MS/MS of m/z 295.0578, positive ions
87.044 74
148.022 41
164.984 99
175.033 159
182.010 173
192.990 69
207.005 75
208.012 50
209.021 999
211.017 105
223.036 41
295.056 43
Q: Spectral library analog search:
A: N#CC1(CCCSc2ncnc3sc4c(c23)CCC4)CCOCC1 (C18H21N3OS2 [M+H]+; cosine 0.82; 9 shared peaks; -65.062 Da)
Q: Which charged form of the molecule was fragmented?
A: [M+H]+
Q: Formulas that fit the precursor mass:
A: C13H14N2O2S2 (+2.9 ppm), C10H13ClF2N4S (-4.2 ppm), C8H12F2N6S2 (-9.4 ppm); 66 CHNOPSFCl formulas within 10 ppm
Q: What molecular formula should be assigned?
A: C13H14N2O2S2
Q: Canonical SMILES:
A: C(CC(=O)OC)Sc1ncnc2sc3c(c12)CCC3
Q: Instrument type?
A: Bruker timsTOF Pro 2
Q: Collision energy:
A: 40 eV
Q: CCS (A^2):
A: 166.1
